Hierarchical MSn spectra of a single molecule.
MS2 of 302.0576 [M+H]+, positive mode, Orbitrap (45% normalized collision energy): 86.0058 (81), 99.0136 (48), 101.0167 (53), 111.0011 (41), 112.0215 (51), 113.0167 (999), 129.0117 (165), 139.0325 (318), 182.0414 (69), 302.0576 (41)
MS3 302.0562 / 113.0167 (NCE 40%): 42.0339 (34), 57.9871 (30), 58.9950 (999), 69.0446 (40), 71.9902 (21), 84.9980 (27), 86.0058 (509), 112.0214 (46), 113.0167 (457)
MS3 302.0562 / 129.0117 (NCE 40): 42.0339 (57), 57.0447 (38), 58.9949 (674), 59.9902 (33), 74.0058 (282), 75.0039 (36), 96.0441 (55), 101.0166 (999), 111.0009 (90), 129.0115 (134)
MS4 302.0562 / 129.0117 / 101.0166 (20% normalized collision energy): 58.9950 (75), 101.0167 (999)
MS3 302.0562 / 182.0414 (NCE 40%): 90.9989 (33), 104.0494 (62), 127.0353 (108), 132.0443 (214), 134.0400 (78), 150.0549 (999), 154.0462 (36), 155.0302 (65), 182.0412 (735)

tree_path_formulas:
C12H11F3N3OS+, minus C8H6F3NO gives C4H5N2S+
C12H11F3N3OS+, minus C3H5FN2S gives C9H6F2NO+
formula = C12H10F3N3OS
smiles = c1cnc(C(F)(F)F)cc1OC1CN(c2nccs2)C1
